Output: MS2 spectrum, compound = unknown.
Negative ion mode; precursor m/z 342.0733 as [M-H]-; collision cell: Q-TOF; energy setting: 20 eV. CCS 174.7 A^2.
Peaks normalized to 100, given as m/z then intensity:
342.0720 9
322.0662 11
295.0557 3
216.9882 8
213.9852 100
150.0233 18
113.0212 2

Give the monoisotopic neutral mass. 343.0802
From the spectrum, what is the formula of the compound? C14H15F2N3O3S
Double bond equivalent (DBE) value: 8
Report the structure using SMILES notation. O=S(=O)(Nc1nnc(CC2CCCC2)o1)c1c(F)cccc1F
